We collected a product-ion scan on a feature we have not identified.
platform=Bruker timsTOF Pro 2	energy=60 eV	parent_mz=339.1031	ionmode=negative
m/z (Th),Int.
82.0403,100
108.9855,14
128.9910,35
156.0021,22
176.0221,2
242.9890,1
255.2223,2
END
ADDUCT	[M-H]-
PRECURSOR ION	C15H17ClFN4O2-
FORMULA	C15H18ClFN4O2
GROUPS	alcohol; urea; benzene ring; pyrazole; aryl fluoride; aryl chloride
SMILES	CCCn1nccc1NC(=O)NC(CO)c1ccc(Cl)c(F)c1
